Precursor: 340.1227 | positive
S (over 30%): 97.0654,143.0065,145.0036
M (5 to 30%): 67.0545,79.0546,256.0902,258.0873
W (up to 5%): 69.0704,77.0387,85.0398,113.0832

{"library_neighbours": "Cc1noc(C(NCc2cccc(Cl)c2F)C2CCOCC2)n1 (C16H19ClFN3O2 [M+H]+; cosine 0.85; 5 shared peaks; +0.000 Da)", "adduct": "[M+H]+", "formula": "C16H19ClFN3O2", "smiles": "Cc1noc(C(NCc2cc(Cl)ccc2F)C2CCOCC2)n1", "name": "[(5-chloro-2-fluorophenyl)methyl][(3-methyl-1,2,4-oxadiazol-5-yl)(oxan-4-yl)methyl]amine", "instrument": "Bruker timsTOF Pro 2", "collision_energy": "40 eV", "ccs": "175.0"}
